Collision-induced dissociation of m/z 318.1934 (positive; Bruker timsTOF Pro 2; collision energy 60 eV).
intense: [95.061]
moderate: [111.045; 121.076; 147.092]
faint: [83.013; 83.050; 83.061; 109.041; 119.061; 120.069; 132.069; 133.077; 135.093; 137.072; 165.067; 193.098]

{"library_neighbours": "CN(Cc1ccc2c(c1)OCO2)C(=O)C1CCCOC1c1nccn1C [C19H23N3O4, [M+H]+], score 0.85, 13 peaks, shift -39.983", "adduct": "[M+H]+", "formula": "C16H23N5O2", "precursor_ion": "C16H24N5O2+", "fragments": "147.092 C9H11N2+, 121.076 C7H9N2+, 120.069 C7H8N2+, 111.045 C6H7O2+, 109.041 C5H5N2O+, 95.061 C5H7N2+", "smiles": "CN(Cc1cnn(C)c1)C(=O)C1CCCOC1c1nccn1C"}
